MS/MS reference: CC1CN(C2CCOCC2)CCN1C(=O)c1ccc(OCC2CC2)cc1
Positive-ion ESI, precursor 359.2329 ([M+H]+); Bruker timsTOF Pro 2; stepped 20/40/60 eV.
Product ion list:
93.034[10] [C6H5O+], 121.029[100] [C7H5O2+], 175.076[53] [C11H11O2+], 359.234[27] [C21H31N2O3+]
